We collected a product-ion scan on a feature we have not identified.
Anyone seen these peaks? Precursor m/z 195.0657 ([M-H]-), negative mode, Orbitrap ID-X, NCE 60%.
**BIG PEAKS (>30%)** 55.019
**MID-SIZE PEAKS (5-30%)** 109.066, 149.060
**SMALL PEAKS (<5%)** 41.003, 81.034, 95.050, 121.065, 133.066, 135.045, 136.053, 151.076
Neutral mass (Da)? 196.0736
Report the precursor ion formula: C10H11O4-
List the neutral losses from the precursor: CO2 (carbon dioxide) to 151.076; CH2O2 (formic acid (or H2O + CO)) to 149.060
Molecular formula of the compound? C10H12O4
Groups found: carboxylic acid; phenol; benzene ring
Connectivity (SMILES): Cc1c(C)c(C(=O)O)c(O)c(C)c1O
Which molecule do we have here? 2,4-dihydroxy-3,5,6-trimethylbenzoic acid
In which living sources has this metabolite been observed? Umbelopsis ramanniana, Aspergillus nidulans
